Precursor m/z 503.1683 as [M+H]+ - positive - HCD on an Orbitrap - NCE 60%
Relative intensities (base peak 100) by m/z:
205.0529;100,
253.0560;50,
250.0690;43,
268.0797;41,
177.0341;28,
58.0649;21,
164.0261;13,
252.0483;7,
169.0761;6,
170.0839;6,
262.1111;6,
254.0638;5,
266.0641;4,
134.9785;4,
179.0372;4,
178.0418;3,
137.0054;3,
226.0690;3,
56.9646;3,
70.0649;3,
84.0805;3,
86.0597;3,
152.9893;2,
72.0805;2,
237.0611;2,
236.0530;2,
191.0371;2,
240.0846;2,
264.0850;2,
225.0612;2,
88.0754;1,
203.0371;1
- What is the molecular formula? C28H27ClN4OS
- Identify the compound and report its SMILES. c1(NCCN(C)CCNc2ccc(C)c3sc4ccccc4c(=O)c23)ccnc2cc(Cl)ccc12
